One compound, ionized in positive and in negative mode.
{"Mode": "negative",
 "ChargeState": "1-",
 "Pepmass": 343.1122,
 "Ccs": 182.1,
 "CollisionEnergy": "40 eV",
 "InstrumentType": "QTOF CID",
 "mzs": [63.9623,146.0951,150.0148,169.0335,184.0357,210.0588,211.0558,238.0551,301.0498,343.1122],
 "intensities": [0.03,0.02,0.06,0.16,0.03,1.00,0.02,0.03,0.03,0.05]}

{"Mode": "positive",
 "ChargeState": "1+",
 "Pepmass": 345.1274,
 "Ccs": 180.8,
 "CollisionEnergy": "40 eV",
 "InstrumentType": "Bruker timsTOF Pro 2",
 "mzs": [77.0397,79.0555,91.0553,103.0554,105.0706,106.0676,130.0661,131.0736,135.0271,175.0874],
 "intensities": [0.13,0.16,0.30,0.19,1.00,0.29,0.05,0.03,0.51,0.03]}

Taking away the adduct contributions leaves 344.1195 from 343.1122 as [M-H]-; 344.1201 from 345.1274 as [M+H]+.
Q: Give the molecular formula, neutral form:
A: C18H20N2O3S
Q: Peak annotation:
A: from the [M+H]+ precursor, 135.0271 C8H7S+, 105.0706 C8H9+, 103.0554 C8H7+, 91.0553 C7H7+, 79.0555 C6H7+
Q: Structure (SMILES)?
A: CCc1ccccc1S(=O)(=O)NC1CCN(c2ccccc2)C1=O
Q: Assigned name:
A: 2-ethyl-N-(2-oxo-1-phenylpyrrolidin-3-yl)benzene-1-sulfonamide
